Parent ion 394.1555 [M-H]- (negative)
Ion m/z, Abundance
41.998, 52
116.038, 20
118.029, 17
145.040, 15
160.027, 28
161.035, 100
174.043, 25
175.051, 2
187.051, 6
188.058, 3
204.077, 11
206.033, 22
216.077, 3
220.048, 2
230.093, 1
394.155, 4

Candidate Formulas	C13H28ClF2N3O6 (-1.8 ppm), C14H26FN5O5S (-2.8 ppm), C12H20F3N9O3 (-3.4 ppm), C22H22FN3O3 (-4.4 ppm), C18H26N3O5P (+4.5 ppm); 50 CHNOPSFCl formulas within 5 ppm
Formula	C22H22FN3O3
Diagnostic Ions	41.998 = cyanate
Class	Organic oxygen compounds > Organooxygen compounds > Carbonyl compounds
Smiles	O=C(c1ccc(F)cc1)C1CCN(CCn2c(=O)[nH]c3ccccc3c2=O)CC1
Name	Ketanserin
Instrument	Orbitrap ID-X
Collision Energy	NCE 60
